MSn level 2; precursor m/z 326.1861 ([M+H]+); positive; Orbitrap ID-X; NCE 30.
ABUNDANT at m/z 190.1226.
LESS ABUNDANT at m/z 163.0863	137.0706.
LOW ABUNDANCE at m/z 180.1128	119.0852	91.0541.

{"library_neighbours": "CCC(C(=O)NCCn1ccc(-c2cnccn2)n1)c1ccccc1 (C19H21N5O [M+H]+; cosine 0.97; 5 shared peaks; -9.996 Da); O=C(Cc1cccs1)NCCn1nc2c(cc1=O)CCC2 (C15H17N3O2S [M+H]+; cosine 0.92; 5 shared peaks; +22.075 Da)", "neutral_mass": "325.1790", "formula": "C19H23N3O2", "fragments": "190.1226 C12H16NO+, 180.1128 C9H14N3O+, 163.0863 C9H11N2O+, 137.0706 C7H9N2O+", "smiles": "CCC(C(=O)NCCn1cnc(C2CC2)cc1=O)c1ccccc1"}
